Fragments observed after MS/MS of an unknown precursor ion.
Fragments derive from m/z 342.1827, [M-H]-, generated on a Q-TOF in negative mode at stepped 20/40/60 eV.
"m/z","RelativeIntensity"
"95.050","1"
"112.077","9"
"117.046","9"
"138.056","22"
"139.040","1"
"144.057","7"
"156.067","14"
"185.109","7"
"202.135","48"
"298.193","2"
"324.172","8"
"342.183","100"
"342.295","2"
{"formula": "C19H25N3O3", "smiles": "CCC(C)C(NC(=O)C1CCC(C(=O)O)C1)c1nc2ccccc2[nH]1"}
